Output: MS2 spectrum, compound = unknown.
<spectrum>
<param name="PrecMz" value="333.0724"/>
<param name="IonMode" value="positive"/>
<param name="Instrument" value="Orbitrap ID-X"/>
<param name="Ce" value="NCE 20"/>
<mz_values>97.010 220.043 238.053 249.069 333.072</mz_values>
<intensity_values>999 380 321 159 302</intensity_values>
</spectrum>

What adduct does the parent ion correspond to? [M+H]+. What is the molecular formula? C16H16N2O2S2. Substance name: 5-ETHYL-2-METHYL-4-OXO-N-[(THIOPHEN-2-YL)METHYL]-4H,5H-THIENO[3,2-C]PYRIDINE-3-CARBOXAMIDE. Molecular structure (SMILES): CCn1ccc2sc(C)c(C(=O)NCc3cccs3)c2c1=O.
